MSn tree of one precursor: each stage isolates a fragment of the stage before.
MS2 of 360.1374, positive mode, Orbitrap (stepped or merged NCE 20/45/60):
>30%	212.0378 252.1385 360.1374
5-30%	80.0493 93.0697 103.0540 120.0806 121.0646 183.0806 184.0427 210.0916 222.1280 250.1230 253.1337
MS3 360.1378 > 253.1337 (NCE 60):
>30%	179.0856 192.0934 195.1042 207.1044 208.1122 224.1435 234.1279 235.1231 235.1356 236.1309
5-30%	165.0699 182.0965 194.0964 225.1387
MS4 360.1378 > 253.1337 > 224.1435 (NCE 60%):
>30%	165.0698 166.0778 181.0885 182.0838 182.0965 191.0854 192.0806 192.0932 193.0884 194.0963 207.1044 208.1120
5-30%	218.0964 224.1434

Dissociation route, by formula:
C18H22N3O3S+ -(C2H5NO2S)-> C16H17N2O+
1. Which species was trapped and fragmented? [M+H]+
2. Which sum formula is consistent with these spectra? C18H21N3O3S
3. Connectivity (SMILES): Cc1cc(S(N)(=O)=O)cc(C(=O)N2CCCC2c2ccncc2)c1C
